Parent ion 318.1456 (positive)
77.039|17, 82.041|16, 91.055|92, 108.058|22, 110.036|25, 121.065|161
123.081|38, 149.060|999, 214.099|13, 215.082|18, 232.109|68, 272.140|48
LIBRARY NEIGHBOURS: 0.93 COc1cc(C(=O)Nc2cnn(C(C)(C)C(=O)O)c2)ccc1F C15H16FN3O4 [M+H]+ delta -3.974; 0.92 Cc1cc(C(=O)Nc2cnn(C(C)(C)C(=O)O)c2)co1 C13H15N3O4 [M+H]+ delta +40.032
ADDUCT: [M+H]+
CANDIDATE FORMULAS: C9H19N9O2S (+0.3 ppm), C16H19N3O4 (+2.4 ppm), C11H20ClN7O2 (+5.1 ppm), C9H24N3O7P (+9.9 ppm); 41 CHNOPSFCl formulas within 10 ppm
FORMULA: C16H19N3O4
FRAGMENTS: 149.060 C9H9O2+; 121.065 C8H9O+; 91.055 C7H7+
SMILES: COc1cc(C(=O)Nc2cnn(C(C)(C)C(=O)O)c2)ccc1C
NAME: 2-[4-(3-methoxy-4-methylbenzamido)-1H-pyrazol-1-yl]-2-methylpropanoic acid
INSTRUMENT: Bruker timsTOF Pro 2
COLLISION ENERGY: 40 eV
CCS: 184.5
